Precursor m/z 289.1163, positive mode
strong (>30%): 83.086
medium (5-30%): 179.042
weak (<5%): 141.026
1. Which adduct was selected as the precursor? [M+H]+
2. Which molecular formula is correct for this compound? C13H15F3N2O2
3. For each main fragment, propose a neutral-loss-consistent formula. 179.042 C6H6F3N2O+, 141.026 C6H3F2N2+, 83.086 C6H11+
4. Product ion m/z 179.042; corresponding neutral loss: C7H10O
5. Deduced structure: O=C(Nc1cc(C(F)(F)F)c[nH]c1=O)C1CCCCC1
6. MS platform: Bruker timsTOF Pro 2
7. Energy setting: 40 eV
8. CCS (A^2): 164.8
